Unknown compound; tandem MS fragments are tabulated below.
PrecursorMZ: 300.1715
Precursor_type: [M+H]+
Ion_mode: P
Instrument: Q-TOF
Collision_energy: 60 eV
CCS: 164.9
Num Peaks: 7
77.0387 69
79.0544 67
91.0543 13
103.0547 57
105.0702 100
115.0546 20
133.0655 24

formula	C17H21N3O2
smiles	CCc1ccccc1C(=O)N1CCCCCC1c1ncon1
